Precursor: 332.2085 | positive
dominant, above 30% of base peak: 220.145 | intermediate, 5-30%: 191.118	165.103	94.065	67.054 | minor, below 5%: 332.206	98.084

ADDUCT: [M+H]+
CANDIDATE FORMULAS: C17H25N5O2 (+1.2 ppm), C12H26ClN9 (+3.8 ppm), C16H30ClN3O2 (-4.3 ppm), C12H25F4N5O (+5.1 ppm); 17 CHNOPSFCl formulas within 10 ppm
FORMULA: C17H25N5O2
SMILES: CC(C)c1noc(CN2CCN(C(=O)C3(C#N)CCCC3)CC2)n1
INSTRUMENT: Bruker timsTOF Pro 2
COLLISION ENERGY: stepped 20/40/60 eV
CCS: 188.6
